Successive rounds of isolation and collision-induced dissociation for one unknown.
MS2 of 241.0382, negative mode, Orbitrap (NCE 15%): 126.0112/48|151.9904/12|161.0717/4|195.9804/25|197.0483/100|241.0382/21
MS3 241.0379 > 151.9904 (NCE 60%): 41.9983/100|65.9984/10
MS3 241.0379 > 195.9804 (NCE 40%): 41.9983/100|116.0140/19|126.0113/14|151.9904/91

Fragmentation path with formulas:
C10H10ClN2O3- -(C3H7NO2)-> C7H3ClNO-
C10H10ClN2O3- -(C2H7N)-> C8H3ClNO3-
{"adduct": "[M-H]-", "formula": "C10H11ClN2O3", "smiles": "CN(C)C(=O)Nc1ccc(Cl)c(C(=O)O)c1"}
